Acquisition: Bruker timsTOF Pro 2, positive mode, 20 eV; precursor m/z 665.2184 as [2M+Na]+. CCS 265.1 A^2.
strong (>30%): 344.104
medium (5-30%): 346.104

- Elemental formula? C15H19N3O3S
